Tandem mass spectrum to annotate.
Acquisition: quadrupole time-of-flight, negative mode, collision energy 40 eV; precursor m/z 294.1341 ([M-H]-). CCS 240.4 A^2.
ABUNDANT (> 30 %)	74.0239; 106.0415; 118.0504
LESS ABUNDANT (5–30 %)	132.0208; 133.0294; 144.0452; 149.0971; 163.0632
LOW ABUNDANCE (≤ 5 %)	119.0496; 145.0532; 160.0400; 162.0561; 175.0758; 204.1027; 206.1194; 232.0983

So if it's [M-H]-, the molecule itself is 294.1341 + 1.0073 = 295.1414 Da.
10 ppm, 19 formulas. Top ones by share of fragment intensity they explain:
C15H21NO5 -2.0 ppm, 100%
C8H18FN7O4 +3.2 ppm, 96%
C11H17N7O3 +7.1 ppm, 100%
The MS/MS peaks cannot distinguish C15H21NO5 from C11H17N7O3. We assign C15H21NO5 (-2.0 ppm error, RDBE 6).
Proposed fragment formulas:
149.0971 C10H13O-, loss of C5H7NO4
144.0452 C9H6NO-, loss of C6H14O4
118.0504 C4H8NO3-, loss of C11H12O2
106.0415 C7H6O-, loss of C8H14NO4
74.0239 C2H4NO2-, loss of C13H16O3; glycinate
Substructures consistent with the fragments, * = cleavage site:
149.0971 *Cc1cccc(OC(C)C)c1
118.0504 *NC(C(=O)O)C(C)O
106.0415 *Cc1cccc(O*)c1
74.0239 *NC(*)C(=O)O
Our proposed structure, CC(C)Oc1cccc(CC(=O)NC(C(=O)O)C(C)O)c1, matches the formula C15H21NO5.
Be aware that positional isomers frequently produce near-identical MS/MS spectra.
